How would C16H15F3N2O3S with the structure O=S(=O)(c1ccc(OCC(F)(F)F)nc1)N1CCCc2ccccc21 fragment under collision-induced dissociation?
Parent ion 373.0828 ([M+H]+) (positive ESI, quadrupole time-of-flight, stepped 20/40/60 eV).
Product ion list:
    373.084 Th, 100 <C16H16F3N2O3S+>
    177.040 Th, 77
    132.082 Th, 52
    242.010 Th, 40 <C7H7F3NO3S+>
    157.034 Th, 9
    117.058 Th, 8
    115.055 Th, 3
    77.027 Th, 3
    194.043 Th, 3
    130.066 Th, 2
Ion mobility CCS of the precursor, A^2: 178.5
